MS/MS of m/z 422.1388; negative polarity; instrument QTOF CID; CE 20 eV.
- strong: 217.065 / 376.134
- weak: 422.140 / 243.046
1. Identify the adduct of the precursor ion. [M+HCOO]-
2. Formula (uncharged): C18H23N3O4S
3. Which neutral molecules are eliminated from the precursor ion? CH2O2 (formic acid from the adduct) to 376.134
4. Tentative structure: CNC(=O)C1CCS(=O)(=O)C12CN(C(=O)NC1Cc3ccccc3C1)C2
